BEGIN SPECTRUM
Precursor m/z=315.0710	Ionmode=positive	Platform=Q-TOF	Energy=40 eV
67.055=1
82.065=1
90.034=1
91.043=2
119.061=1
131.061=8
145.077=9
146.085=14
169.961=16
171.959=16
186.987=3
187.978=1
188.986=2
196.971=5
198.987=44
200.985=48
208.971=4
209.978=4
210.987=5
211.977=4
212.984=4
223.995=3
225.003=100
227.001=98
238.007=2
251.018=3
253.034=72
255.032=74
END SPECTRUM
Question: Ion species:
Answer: [M+H]+
Question: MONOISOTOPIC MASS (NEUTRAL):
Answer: 314.0630
Question: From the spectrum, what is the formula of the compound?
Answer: C13H19BrN2O2
Question: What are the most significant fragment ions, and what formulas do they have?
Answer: 253.034 C11H14BrN2+; 225.003 C9H10BrN2+; 198.987 C7H8BrN2+
Question: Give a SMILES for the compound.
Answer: Cc1cc(Br)cnc1N1CCCC(OCCO)C1
Question: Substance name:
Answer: 2-{[1-(5-bromo-3-methylpyridin-2-yl)piperidin-3-yl]oxy}ethan-1-ol
